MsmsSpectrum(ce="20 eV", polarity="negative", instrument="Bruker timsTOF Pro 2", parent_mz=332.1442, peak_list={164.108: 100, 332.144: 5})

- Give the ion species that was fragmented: [M-H]-
- Suggest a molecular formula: C17H23N3O2S
- What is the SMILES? CCN(C(=O)Nc1ncc(C(C)C)s1)C(C)c1cccc(O)c1
